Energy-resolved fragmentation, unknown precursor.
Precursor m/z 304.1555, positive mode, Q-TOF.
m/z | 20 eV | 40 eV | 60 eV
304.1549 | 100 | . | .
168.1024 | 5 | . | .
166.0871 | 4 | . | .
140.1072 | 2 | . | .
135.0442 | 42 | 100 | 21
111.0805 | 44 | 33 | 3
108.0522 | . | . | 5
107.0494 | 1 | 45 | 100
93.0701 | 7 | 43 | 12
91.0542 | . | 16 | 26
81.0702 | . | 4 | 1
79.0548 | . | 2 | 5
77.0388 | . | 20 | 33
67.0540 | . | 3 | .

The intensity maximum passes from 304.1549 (C17H22NO4+) at low energy to 107.0494 (C7H7O+) at high energy.
{"adduct": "[M+H]+", "fragments": "135.0442 C8H7O2+, 111.0805 C7H11O+, 107.0494 C7H7O+, 93.0701 C7H9+, 91.0542 C7H7+, 77.0388 C6H5+", "formula": "C17H21NO4", "smiles": "CN(Cc1ccc(C(=O)O)cc1)C(=O)C1OCC2CCCC21"}
